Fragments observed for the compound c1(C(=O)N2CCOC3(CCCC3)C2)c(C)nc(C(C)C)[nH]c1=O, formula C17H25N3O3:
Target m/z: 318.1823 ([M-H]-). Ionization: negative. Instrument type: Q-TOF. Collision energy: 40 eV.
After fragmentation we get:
- ≤ 5 %: 149.070 150.081 234.126 300.173
- 5–30 %: 177.067 195.078 220.109 255.138 274.155
- > 30 %: 151.088 318.182
